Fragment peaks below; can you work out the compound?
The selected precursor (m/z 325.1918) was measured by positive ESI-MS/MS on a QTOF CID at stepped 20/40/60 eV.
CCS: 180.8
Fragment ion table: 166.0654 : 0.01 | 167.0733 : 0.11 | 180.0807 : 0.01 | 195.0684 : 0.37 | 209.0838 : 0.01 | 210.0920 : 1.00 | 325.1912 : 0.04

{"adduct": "[M+H]+", "formula": "C20H24N2O2", "smiles": "CC(NC(=O)c1ccccc1N(C)c1ccccc1)C1CCCO1"}
